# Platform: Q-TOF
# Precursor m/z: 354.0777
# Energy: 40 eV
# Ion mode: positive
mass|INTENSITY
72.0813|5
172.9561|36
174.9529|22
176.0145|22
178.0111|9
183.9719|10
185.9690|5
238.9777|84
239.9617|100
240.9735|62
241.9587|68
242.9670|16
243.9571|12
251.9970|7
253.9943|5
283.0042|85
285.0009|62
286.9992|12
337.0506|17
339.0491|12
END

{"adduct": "[M+H]+", "fragments": "337.0506 C16H15Cl2N2O2+; 283.0042 C12H9Cl2N2O2+; 239.9617 C10H4Cl2NO2+; 238.9777 C10H5Cl2N2O+; 183.9719 C8H4Cl2N+", "neutral_losses": "H3N (ammonia) to 337.0506", "formula": "C16H17Cl2N3O2", "groups": "amide, secondary amine, benzene ring, piperazine, aryl chloride", "smiles": "CC1(C)CN(C(=O)c2cc(-c3ccc(Cl)cc3Cl)on2)CCN1"}
